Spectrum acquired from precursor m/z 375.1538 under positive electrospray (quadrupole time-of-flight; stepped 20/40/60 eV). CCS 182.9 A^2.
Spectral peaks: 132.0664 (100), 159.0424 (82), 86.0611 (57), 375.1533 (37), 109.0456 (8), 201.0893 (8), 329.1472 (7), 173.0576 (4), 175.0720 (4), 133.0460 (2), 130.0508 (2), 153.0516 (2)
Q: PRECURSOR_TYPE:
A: [M+H]+
Q: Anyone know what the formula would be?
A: C17H21F3N2O4
Q: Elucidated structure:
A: CC(C)C(NC(=O)N1CCOC(C(=O)O)C1)c1ccc(C(F)(F)F)cc1
